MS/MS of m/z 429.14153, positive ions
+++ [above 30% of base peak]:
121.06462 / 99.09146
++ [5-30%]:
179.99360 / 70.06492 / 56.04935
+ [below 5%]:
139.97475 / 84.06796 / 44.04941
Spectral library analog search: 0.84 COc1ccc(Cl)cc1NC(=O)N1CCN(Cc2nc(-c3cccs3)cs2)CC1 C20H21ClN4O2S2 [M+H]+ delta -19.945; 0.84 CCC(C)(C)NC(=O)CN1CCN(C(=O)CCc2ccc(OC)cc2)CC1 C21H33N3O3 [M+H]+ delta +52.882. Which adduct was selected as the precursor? [M+H]+. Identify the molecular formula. C21H24N4O2S2. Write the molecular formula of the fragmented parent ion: C21H25N4O2S2+. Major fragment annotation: 121.06462 C8H9O+; 99.09146 C5H11N2+; 70.06492 C4H8N+. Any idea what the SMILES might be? COc1ccc(CNC(=O)N2CCN(Cc3nc(-c4cccs4)cs3)CC2)cc1. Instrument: Orbitrap ID-X. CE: NCE 60.
